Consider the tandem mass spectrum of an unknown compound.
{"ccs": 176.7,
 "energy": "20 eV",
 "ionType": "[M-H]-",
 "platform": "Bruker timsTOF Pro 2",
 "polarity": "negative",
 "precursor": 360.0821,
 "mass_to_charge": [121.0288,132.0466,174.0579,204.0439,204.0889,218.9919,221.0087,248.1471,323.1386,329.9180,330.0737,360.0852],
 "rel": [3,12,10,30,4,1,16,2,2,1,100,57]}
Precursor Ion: C14H16F2N3O4S-
Fragments: 330.0737 C13H14F2N3O3S-; 221.0087 C8H7F2O3S-; 204.0439 C6H10N3O3S-
Neutral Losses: CH2O (formaldehyde) to 330.0737
Formula: C14H17F2N3O4S
Rdbe: 7
Smiles: C(c1ccccc1OC(F)F)S(=O)(=O)c1nnc(CO)n1CCC
